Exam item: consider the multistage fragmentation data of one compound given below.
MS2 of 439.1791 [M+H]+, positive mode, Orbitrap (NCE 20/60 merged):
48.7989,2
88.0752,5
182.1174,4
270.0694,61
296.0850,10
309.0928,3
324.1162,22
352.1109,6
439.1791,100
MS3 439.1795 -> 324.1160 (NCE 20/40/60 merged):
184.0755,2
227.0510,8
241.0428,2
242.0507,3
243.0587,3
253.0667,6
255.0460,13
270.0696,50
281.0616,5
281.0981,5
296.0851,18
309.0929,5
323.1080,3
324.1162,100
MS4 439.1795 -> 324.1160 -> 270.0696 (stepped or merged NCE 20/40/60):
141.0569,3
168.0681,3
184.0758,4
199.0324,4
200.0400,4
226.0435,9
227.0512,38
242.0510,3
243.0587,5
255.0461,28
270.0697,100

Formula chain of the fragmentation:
C23H27N4O3S+ -(C5H9NO2)-> C18H18N3OS+ -(C4H6)-> C14H12N3OS+
Composition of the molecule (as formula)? C23H26N4O3S. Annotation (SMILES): COc1ccc(-c2ccc3nc(N4CCC(C(=O)N5CCOCC5)CC4)sc3n2)cc1. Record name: 4-{1-[5-(4-METHOXYPHENYL)-[1,3]THIAZOLO[5,4-B]PYRIDIN-2-YL]PIPERIDINE-4-CARBONYL}MORPHOLINE.
